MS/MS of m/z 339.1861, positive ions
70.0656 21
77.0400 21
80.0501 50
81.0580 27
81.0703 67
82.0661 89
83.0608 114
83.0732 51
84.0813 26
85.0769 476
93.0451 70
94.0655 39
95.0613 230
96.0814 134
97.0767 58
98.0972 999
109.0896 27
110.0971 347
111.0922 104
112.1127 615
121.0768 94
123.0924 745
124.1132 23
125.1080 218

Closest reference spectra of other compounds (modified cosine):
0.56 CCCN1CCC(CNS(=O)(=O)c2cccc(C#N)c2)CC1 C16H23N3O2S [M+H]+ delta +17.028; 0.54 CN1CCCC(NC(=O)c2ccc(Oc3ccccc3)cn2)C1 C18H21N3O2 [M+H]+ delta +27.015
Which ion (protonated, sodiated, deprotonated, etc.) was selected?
[M+H]+
Possible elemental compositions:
C14H31N2O3PS (-1.4 ppm), C16H26N4O2S (+3.5 ppm), C21H26N2S (-8.4 ppm); 33 CHNOPSFCl formulas within 10 ppm
Which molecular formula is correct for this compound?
C16H26N4O2S
Structure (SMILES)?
n1(C)nc2c(c1S(=O)(=O)N1CCN(C3CCCC3)CC1)CCC2
Instrument:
Bruker timsTOF Pro 2
Energy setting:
60 eV
Collision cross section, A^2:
179.5
